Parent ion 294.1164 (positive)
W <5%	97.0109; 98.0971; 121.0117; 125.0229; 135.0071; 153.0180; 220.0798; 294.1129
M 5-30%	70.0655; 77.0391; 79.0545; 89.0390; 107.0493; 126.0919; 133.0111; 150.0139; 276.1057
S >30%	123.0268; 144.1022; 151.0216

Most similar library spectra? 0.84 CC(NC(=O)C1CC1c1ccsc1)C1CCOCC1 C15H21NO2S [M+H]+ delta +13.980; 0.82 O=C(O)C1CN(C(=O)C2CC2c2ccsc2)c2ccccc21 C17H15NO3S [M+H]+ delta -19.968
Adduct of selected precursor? [M+H]+
Formula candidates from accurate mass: C9H18F3NO6 (+1.7 ppm), C15H19NO3S (+1.9 ppm), C12H20FNO4S (-2.0 ppm), C10H20ClN5OS (+4.8 ppm); 25 CHNOPSFCl formulas within 10 ppm
Chemical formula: C15H19NO3S
What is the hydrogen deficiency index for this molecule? 7
Tentative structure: CC(CN(C(=O)C1CC1c1ccsc1)C1CC1)C(=O)O
Instrument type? Bruker timsTOF Pro 2
CE: stepped 20/40/60 eV
CCS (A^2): 166.2
